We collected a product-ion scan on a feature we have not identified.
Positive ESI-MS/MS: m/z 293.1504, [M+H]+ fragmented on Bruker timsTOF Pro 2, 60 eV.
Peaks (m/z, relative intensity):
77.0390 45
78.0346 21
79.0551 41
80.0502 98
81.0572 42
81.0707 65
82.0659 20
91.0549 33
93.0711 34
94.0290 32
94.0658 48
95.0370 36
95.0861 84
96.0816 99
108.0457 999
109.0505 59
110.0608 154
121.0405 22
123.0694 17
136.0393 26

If [M+H]+ is correct, the neutral compound is 293.1504 - 1.0073 = 292.1431 Da.
Formula: C15H20N2O4, +2.8 ppm, RDBE 7 (one of 24 candidates at 10 ppm).
My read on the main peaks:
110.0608 C6H8NO+, loss of C9H13NO3
108.0457 C6H6NO+, loss of C9H15NO3
96.0816 C6H10N+, loss of C9H11NO4
95.0861 C7H11+, loss of C8H10N2O4
94.0658 C6H8N+, loss of C9H13NO4
81.0707 C6H9+, loss of C9H12N2O4
80.0502 C5H6N+, loss of C10H15NO4
Everything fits Cn1c(C(=O)N2CCCC(CCC(=O)O)C2)cccc1=O, a C15H20N2O4 molecule.
